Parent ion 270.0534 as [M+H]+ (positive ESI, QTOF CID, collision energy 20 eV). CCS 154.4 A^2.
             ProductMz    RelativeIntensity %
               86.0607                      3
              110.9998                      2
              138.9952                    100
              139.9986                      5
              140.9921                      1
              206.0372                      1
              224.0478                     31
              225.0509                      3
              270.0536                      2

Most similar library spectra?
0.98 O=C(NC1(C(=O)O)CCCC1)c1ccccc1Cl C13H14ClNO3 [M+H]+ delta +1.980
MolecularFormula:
C12H12ClNO4
IHD?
7
What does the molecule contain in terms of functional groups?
carboxylic acid, amide, benzene ring, aryl chloride
Known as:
rac-(2R,3S)-3-(2-chlorobenzamido)oxolane-2-carboxylic acid
Structure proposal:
O=C(NC1CCOC1C(=O)O)c1ccccc1Cl
